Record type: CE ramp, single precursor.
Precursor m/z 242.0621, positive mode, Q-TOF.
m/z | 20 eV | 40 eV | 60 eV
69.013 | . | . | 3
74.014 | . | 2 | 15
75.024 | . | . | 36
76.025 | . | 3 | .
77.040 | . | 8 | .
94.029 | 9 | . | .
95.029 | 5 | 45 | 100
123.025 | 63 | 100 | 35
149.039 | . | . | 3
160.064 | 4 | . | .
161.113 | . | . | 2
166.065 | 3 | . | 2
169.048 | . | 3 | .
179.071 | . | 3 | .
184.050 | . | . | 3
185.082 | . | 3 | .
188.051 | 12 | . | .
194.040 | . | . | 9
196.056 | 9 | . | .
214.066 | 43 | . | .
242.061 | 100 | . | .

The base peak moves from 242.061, C14H9FNO2+, at the lowest energy to 95.029, C6H4F+, at the highest.
Give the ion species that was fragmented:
[M+H-H2O]+
Determine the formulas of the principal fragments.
214.066 C13H9FNO+; 123.025 C7H4FO+; 95.029 C6H4F+; 74.014 C6H2+
Molecular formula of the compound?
C14H10FNO3
Canonical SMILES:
O=C(O)c1cccc(NC(=O)c2ccc(F)cc2)c1
Identify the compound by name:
3-(4-fluorobenzamido)benzoic acid
